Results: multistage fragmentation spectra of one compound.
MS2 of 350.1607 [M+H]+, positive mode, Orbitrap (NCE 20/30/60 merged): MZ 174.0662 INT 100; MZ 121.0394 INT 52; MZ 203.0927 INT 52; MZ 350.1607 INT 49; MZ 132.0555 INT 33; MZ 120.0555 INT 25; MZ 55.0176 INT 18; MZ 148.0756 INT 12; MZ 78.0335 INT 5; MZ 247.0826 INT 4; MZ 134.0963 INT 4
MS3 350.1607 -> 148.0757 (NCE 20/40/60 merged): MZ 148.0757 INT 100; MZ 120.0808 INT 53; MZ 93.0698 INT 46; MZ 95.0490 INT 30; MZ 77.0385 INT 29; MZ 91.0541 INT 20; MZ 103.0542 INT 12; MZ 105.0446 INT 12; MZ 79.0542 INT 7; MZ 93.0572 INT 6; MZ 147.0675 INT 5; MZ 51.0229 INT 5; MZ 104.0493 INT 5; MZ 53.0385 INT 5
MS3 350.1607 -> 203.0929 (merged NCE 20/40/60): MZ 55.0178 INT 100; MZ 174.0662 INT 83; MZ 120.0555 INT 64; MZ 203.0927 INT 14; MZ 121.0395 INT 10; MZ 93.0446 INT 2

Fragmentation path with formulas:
C19H20N5O2+ -(C10H10N4O)-> C9H10NO+
C19H20N5O2+ -(C9H9NO)-> C10H11N4O+
What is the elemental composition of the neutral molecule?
C19H19N5O2
SMILES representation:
Cc1ccc(NC(=O)N2CC(c3nc(-c4cccnc4)no3)C2)cc1C
